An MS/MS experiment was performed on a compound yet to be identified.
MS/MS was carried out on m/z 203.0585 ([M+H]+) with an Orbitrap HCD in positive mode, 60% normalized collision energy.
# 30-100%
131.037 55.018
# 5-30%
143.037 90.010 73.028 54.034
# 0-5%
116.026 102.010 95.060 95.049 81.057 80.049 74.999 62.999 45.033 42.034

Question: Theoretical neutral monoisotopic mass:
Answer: 202.0509
Question: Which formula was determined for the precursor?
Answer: C8H12ClN2O2+
Question: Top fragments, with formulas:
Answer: 143.037 C6H8ClN2+; 131.037 C5H8ClN2+; 73.028 C3H5O2+; 55.018 C3H3O+
Question: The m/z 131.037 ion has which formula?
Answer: C5H8ClN2+
Question: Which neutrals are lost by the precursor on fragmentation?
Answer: C2H4O2 (acetic acid) to 143.037
Question: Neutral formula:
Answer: C8H11ClN2O2
Question: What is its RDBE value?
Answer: 4
Question: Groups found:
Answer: carboxylic acid, pyrazole, aryl chloride
Question: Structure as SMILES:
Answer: Cc1nn(CCC(=O)O)c(C)c1Cl
